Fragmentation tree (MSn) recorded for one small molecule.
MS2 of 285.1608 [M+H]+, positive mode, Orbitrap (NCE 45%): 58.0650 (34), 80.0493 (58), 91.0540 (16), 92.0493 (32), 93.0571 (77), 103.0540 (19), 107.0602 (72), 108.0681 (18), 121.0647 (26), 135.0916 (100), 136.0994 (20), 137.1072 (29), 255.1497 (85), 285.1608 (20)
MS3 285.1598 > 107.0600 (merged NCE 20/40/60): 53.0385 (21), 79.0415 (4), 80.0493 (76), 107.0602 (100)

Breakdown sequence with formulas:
C17H21N2O2+ -(C11H14O2)-> C6H7N2+
What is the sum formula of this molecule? C17H20N2O2. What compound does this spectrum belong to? tropicamide. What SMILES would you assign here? CCN(Cc1ccncc1)C(=O)C(CO)c1ccccc1.
